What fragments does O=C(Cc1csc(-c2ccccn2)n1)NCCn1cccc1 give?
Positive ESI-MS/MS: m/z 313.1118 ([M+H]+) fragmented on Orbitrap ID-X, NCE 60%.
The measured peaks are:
major [above 30% of base peak] at m/z 70.995 175.033.
moderate [5-30%] at m/z 94.065 105.044 158.084 183.079 202.043 203.027.
